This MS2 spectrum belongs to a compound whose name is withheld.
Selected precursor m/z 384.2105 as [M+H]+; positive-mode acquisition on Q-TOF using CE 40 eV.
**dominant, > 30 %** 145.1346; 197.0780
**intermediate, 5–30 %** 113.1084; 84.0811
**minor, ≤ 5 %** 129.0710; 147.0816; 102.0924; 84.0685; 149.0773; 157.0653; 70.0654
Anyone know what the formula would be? C19H27F2N3O3
Translate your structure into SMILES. COCCN1CCN(C(=O)NC2CCCc3cc(OC(F)F)ccc32)CC1
